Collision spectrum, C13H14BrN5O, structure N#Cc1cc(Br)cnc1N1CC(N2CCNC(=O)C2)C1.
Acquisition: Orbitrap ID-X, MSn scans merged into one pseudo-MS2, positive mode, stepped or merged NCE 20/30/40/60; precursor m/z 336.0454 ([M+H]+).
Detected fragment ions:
- ++ 5-30%: 42.0338 [C2H4N+]	56.0493 [C3H6N+]	113.0708 [C5H9N2O+]	139.0865 [C7H11N2O+]	198.9499	265.0082 [C10H10BrN4+]
- +++ above 30% of base peak: 85.0758 [C4H9N2+]	97.0759 [C5H9N2+]	111.0915 [C6H11N2+]	235.9818 [C9H7BrN3+]	308.0506 [C12H15BrN5+]	336.0452 [C13H15BrN5O+]
